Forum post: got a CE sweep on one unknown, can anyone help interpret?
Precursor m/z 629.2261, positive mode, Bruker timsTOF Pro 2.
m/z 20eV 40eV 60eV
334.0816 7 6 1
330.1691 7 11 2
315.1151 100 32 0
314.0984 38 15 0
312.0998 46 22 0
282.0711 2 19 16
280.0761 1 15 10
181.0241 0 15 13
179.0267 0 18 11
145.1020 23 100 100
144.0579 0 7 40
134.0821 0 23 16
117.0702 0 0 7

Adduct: [2M+H]+
Fragments: 179.0267 C8H7N2OS+; 145.1020 C11H13+
Formula: C17H18N2O2S
Smiles: C(N)(=O)c1csc(C(=O)NC(c2ccccc2C)C2CC2)c1
